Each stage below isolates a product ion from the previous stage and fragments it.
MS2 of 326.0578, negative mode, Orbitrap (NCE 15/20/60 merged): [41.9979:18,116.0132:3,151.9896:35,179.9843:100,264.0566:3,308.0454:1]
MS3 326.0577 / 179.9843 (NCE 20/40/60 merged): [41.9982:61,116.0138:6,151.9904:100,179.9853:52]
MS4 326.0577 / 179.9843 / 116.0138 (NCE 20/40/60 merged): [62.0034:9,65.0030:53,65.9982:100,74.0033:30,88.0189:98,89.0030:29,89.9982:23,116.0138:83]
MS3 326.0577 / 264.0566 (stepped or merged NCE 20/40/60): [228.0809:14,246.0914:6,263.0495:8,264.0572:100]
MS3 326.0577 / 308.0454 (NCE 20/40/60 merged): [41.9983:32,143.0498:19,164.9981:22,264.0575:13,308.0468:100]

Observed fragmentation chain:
C18H13ClNO3-, minus CH2O3 gives C17H11ClN-
{"adduct": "[M-H]-", "formula": "C18H14ClNO3", "smiles": "O=C1c2ccccc2CCC1C1(O)C(=O)Nc2ccc(Cl)cc21"}
